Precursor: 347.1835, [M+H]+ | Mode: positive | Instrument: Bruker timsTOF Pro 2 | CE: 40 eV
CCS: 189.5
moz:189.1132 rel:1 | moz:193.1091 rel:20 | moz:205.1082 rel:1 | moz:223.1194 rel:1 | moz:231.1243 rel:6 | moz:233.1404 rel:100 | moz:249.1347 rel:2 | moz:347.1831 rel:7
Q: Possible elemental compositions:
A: C16H22N6O3 (+2.6 ppm), C13H26N6O3S (-7.2 ppm), C16H25ClF2N4 (+7.6 ppm); 49 CHNOPSFCl formulas within 10 ppm
Q: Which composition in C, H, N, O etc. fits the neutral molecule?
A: C16H22N6O3
Q: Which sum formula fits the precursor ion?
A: C16H23N6O3+
Q: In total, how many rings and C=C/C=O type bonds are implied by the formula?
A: 9
Q: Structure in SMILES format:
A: Cn1cc(OC2CN(c3cc(N4CCOCC4)ncn3)CC2O)cn1
